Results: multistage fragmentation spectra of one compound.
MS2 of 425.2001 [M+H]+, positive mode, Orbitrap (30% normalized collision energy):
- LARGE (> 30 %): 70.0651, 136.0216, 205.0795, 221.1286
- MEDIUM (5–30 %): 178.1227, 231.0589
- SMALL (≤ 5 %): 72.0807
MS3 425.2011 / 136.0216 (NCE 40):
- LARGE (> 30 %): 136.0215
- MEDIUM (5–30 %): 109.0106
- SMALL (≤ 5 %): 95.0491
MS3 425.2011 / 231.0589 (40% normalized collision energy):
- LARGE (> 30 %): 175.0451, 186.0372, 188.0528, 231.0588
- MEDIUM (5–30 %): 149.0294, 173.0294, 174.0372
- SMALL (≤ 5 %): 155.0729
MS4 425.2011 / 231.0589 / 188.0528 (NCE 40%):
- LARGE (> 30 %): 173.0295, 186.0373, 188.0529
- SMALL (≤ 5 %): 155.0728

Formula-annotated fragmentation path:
C23H29N4O2S+, minus C16H23N3O2 gives C7H6NS+
C23H29N4O2S+, minus C11H18N2O gives C12H11N2OS+, minus CHNO gives C11H10NS+
- Chemical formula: C23H28N4O2S
- Top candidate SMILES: CN(C)CCOc1cccc(CNC(=O)N2CCCC2c2nc3ccccc3s2)c1
